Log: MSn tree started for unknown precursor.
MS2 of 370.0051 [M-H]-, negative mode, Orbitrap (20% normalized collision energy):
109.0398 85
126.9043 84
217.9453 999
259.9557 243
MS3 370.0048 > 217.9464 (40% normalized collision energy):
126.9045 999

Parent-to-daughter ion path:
C13H13IN3O2- -(C7H8N2O2)-> C6H5IN-
Q: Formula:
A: C13H14IN3O2
Q: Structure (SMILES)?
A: CC1=NNC(=O)C(CC(=O)Nc2ccc(I)cc2)C1
Q: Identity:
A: N-(4-iodophenyl)-2-(3-methyl-6-oxo-4,5-dihydro-1H-pyridazin-5-yl)acetamide
